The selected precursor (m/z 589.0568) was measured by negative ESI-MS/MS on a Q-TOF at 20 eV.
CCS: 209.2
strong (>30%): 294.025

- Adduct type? [2M-H]-
- Elemental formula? C10H11F2NO5S
- Sum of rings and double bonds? 5
